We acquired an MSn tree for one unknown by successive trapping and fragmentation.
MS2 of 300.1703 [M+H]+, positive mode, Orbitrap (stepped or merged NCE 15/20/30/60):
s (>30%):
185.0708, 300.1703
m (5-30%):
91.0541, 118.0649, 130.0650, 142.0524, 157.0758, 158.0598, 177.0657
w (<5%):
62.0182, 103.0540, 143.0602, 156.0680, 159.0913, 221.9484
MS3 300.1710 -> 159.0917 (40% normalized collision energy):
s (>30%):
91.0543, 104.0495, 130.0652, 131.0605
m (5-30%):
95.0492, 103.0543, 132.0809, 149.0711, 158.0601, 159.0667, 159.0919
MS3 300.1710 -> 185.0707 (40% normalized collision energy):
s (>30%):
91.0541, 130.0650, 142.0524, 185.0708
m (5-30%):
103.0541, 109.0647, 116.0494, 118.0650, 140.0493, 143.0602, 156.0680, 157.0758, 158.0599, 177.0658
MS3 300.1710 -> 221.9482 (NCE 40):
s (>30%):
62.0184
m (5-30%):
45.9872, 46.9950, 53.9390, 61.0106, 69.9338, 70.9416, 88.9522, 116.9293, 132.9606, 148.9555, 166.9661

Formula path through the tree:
C17H22N3O2+ -(C7H11NO2)-> C10H11N2+
C17H22N3O2+ -(C6H13NO)-> C11H9N2O+
FORMULA: C17H21N3O2
SMILES: Cc1ccccc1-n1cc(C(=O)NCC2CCCOC2)cn1
